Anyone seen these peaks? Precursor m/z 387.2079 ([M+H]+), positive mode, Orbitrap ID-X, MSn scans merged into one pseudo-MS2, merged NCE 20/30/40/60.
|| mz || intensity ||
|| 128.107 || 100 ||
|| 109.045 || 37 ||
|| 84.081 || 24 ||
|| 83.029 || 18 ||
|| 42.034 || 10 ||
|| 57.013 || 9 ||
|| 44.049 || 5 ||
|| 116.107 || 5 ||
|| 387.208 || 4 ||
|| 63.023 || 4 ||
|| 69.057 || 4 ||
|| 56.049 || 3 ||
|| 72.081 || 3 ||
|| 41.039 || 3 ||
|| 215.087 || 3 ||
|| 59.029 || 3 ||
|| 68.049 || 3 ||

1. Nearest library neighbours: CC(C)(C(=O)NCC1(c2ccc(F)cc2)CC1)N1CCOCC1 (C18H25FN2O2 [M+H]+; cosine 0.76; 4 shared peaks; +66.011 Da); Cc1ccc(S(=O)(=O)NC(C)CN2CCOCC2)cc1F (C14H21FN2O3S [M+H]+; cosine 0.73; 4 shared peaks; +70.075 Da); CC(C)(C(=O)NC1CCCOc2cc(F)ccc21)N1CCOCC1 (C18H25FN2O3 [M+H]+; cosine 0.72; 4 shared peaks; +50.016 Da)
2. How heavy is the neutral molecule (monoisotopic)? 386.2006
3. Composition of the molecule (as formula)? C22H27FN2O3
4. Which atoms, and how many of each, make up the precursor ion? C22H28FN2O3+
5. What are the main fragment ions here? 128.107 C7H14NO+, 109.045 C7H6F+, 84.081 C5H10N+
6. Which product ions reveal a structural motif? 109.045 = fluorobenzyl
7. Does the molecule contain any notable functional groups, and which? amide, tertiary amine, benzene ring, morpholine, aryl fluoride
8. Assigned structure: CC(C)(C(=O)NCc1ccc(OCc2cccc(F)c2)cc1)N1CCOCC1
